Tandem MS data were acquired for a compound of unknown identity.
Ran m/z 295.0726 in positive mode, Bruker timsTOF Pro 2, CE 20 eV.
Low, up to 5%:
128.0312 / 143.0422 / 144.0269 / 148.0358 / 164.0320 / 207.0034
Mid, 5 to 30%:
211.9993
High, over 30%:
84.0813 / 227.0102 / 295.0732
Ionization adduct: [M+H]+. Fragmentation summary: 227.0102 C6H6F3N2O2S+; 211.9993 C6H5F3NO2S+; 84.0813 C5H10N+. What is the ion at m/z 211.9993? C6H5F3NO2S+. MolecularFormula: C11H13F3N2O2S. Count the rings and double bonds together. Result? 5. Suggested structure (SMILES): CC1CC(NS(=O)(=O)c2ccc(C(F)(F)F)nc2)C1. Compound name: N-(3-methylcyclobutyl)-6-(trifluoromethyl)pyridine-3-sulfonamide.
